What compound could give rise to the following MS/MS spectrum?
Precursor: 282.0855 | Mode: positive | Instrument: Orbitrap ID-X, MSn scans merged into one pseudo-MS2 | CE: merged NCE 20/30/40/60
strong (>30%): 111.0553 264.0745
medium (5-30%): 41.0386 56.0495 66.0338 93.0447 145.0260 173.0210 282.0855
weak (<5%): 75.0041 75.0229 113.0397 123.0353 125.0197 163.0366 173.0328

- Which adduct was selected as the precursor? [M+H]+
- MolecularFormula: C13H10F3N3O
- Class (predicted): Benzene and substituted derivatives / Trifluoromethylbenzenes
- Structure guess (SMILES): Nc1ccc(NC(=O)c2ccc(C(F)(F)F)cc2)nc1
- Compound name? TFAP
